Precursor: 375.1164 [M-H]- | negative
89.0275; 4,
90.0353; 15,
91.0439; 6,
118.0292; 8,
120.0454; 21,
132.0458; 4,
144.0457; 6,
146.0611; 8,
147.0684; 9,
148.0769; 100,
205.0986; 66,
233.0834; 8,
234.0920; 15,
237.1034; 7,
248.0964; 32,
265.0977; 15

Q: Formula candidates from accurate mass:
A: C19H18F2N2O4 (+0.6 ppm), C12H27ClFN4O2PS (-7.5 ppm), C13H17N10O2P (-9.8 ppm); 128 CHNOPSFCl formulas within 10 ppm
Q: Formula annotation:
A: C19H18F2N2O4
Q: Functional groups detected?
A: amide; benzene ring; pyridine
Q: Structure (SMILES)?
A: CN(Cc1ccc2c(c1)OC(F)(F)O2)C(=O)c1cc2c([nH]c1=O)CCCC2
Q: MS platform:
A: Bruker timsTOF Pro 2
Q: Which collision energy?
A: 60 eV
Q: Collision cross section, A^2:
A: 191.7
